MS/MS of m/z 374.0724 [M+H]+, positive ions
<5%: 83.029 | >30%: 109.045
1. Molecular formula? C16H12FN5O3S
2. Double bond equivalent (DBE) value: 13
3. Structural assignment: O=C(NCc1ccc(F)cc1)c1nc2n(n1)-c1ccccc1S(=O)(=O)N2
4. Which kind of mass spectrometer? Bruker timsTOF Pro 2
5. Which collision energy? 40 eV
6. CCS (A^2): 187.6
